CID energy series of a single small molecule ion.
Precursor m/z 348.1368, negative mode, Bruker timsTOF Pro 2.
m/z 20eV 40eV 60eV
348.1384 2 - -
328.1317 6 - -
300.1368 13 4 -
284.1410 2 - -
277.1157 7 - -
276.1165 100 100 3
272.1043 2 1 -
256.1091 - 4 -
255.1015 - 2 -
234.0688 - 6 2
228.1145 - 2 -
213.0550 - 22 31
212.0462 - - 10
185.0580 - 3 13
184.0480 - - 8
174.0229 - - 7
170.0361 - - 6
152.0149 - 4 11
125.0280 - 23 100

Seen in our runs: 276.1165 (C14H15FN3O2-) tops the low-energy scan, 125.0280 (C6H4FNO-) tops the high-energy scan.
{"adduct": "[M-H]-", "formula": "C17H20FN3O4", "smiles": "Cc1nn(C(C)C)cc1C(=O)Nc1ccc(OC(C)C(=O)O)c(F)c1"}
